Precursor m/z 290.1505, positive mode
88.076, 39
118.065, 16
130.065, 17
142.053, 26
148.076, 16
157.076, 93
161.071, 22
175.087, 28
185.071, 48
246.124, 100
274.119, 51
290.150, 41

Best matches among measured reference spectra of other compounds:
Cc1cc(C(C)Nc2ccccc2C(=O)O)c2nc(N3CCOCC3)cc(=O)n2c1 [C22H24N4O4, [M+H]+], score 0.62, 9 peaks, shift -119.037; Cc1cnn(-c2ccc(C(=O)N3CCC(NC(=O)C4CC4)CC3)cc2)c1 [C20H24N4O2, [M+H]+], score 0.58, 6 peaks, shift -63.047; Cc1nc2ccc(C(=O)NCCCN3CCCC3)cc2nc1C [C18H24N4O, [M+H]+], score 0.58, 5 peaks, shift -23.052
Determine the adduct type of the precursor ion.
[M+H]+
Neutral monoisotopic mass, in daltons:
289.1426
Formula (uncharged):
C15H19N3O3
Major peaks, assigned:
274.119 C14H16N3O3+; 246.124 C13H16N3O2+; 157.076 C10H9N2+
Annotated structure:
c1(N2CCOCC2)cc(=O)n2cc(C)cc(C(C)O)c2n1
MS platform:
Orbitrap ID-X
Which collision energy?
NCE 60
